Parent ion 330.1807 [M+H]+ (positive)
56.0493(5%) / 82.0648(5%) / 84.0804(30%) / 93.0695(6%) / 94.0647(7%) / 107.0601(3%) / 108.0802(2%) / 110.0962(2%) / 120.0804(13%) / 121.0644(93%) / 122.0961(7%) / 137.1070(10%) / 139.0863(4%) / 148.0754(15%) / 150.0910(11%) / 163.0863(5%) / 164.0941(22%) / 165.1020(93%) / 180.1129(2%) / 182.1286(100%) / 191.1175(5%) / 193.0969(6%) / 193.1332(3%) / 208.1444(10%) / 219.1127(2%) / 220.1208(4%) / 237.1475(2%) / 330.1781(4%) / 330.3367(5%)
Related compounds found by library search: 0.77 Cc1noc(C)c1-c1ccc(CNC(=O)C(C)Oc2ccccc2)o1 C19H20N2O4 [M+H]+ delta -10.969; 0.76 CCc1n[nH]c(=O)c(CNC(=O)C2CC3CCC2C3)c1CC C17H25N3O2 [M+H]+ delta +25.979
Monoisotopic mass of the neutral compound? 329.1739
Which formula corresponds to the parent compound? C18H23N3O3
Diagnostic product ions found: 84.0804 = tetrahydropyridinium (piperidine type)
Calc. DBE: 9
Which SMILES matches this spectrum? Cc1c(C2CCN(C(=O)C(C)Oc3ccccc3)CC2)noc1N
Which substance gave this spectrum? 1-[4-(5-AMINO-4-METHYL-1,2-OXAZOL-3-YL)PIPERIDIN-1-YL]-2-PHENOXYPROPAN-1-ONE
Which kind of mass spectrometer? Orbitrap ID-X
CE: NCE 30
